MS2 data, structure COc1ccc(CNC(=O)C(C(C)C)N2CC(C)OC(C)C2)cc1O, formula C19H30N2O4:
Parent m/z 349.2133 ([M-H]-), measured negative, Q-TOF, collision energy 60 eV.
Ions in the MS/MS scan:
m/z	интенсивность
121.029	100
213.160	59
169.136	58
93.034	23
195.149	21
112.076	18
108.022	16
85.067	11
CCS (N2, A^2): 190.8
